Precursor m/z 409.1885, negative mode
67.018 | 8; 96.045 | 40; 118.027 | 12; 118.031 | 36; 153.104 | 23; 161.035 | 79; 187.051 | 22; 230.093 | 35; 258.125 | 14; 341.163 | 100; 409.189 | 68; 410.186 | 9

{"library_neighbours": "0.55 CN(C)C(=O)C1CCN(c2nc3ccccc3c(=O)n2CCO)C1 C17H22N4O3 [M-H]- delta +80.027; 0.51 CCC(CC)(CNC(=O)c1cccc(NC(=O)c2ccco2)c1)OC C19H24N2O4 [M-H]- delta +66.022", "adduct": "[M-H]-", "formula": "C22H26N4O4", "groups": "amide, tertiary amine, benzene ring, piperazine, furan", "smiles": "c1(C(=O)Nc2ccc(C(=O)N3CCN(C(C)C(=O)NC4CC4)CC3)cc2)ccco1", "name": "N-(4-{4-[1-(cyclopropylcarbamoyl)ethyl]piperazine-1-carbonyl}phenyl)furan-2-carboxamide", "instrument": "Bruker timsTOF Pro 2", "collision_energy": "40 eV", "ccs": "218.1"}
